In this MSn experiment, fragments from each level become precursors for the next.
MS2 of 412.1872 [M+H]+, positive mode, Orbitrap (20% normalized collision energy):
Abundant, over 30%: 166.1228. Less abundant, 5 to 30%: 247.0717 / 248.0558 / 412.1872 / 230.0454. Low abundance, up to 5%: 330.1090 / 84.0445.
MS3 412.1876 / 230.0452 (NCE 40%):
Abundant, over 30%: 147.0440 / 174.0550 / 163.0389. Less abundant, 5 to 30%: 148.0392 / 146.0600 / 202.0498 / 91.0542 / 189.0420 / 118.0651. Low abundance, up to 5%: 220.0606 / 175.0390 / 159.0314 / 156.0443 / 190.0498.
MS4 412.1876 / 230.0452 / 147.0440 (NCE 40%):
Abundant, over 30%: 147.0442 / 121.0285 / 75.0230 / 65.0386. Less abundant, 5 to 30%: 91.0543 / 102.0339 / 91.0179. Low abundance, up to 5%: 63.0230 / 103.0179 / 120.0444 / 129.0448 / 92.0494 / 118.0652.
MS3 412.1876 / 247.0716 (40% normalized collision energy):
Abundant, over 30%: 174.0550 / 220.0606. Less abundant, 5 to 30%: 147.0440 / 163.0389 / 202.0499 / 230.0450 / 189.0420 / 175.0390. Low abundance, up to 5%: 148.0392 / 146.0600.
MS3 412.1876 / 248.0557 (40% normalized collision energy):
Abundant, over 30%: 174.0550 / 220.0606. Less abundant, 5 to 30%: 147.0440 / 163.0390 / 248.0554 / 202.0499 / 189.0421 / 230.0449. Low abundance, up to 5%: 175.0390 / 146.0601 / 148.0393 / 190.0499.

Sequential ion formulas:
C22H26N3O5+, minus C10H18N2O gives C12H8NO4+
C22H26N3O5+, minus C10H15NO gives C12H11N2O4+
formula: C22H25N3O5
smiles: O=C(NC1CC(=O)N(C2CCCCC2)C1)c1ncoc1-c1ccc2c(c1)OCCO2
